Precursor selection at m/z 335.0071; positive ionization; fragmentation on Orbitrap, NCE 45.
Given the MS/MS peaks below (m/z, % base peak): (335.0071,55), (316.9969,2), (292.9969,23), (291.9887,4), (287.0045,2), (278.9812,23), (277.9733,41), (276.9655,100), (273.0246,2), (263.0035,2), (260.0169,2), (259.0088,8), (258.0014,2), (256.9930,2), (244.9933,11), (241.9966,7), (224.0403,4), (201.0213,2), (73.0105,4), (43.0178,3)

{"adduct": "[M+H]+", "formula": "C15H11ClN2OS2", "smiles": "CC(=O)CSc1ncnc2scc(-c3ccc(Cl)cc3)c12"}
